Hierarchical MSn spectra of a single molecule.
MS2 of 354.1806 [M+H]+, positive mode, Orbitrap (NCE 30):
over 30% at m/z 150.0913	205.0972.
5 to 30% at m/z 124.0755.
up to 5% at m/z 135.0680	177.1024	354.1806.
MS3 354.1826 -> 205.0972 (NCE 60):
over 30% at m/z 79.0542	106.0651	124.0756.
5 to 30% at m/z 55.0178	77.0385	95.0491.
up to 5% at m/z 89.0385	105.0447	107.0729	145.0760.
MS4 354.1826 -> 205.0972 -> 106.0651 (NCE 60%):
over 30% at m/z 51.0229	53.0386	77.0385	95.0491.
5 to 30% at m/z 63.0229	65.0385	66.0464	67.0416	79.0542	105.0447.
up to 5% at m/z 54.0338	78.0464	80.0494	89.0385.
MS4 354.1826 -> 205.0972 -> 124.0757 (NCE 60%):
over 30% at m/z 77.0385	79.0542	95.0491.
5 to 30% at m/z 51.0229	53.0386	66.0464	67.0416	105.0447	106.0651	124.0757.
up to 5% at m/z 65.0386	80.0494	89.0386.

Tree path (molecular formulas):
C20H24N3O3+ -(C9H11NO)-> C11H13N2O2+ -(C4H5NO2)-> C7H8N+
Formula	C20H23N3O3
Smiles	COc1ccc(C)cc1N1CC(C(=O)NCc2cccc(C)n2)CC1=O
